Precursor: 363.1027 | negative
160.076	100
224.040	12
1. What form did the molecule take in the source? [M-H]-
2. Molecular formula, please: C17H20N2O5S
3. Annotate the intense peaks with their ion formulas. 224.040 C10H10NO3S-, 160.076 C10H10NO-
4. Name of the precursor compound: N-[1-(furan-2-yl)-2-methoxyethyl]-2-oxo-2,3,4,5-tetrahydro-1H-1-benzazepine-7-sulfonamide
5. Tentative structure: COCC(NS(=O)(=O)c1ccc2c(c1)CCCC(=O)N2)c1ccco1
6. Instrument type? Bruker timsTOF Pro 2
7. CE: 60 eV
8. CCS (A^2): 198.0
